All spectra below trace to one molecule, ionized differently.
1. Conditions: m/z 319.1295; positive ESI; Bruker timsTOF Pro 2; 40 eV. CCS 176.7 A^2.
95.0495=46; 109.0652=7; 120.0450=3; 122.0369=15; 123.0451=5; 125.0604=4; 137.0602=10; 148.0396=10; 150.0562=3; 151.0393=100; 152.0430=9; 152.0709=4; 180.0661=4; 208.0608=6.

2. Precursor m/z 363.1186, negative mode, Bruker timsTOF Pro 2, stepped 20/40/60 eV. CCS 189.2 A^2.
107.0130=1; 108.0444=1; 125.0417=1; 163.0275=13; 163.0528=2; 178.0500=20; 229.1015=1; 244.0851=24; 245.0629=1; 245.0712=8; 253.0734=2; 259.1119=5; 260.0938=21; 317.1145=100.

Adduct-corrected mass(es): 318.1222 from 319.1295 as [M+H]+, 318.1204 from 363.1186 as [M+HCOO]-.
1. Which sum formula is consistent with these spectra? C16H18N2O5
2. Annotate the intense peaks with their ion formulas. from the [M+HCOO]- precursor, 317.1145 C16H17N2O5-, 260.0938 C14H14NO4-, 178.0500 C9H8NO3-, 163.0275 C8H5NO3-
3. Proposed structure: COc1cc(C(=O)NCCc2ccco2)ccc1OCC(N)=O
